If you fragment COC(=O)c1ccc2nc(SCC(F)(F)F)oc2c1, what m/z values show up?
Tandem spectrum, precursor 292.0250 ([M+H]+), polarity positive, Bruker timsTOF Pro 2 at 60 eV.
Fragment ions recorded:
M/Z;RelativeIntensity
78.0346;0.05
94.9957;0.26
95.9928;0.06
106.0295;0.13
107.0134;0.04
108.9986;0.05
120.9983;0.02
122.0065;1.00
136.9936;0.05
148.9933;0.02
150.0012;0.35
152.0169;0.08
177.9965;0.90
